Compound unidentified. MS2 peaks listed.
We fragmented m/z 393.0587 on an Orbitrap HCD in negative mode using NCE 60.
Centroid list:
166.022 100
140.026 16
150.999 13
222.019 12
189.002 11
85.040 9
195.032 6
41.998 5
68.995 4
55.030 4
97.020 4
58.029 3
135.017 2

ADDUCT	[M+HCOO]-
NEUTRAL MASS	348.0601
FRAGMENTS	140.026 C5H3FN3O-, 68.995 CF3-, 41.998 CNO-
FORMULA	C13H12ClF3N4O2
SMILES	Cc1ccc(NC(=O)Cn2nc(C(F)(F)F)n(C)c2=O)cc1Cl
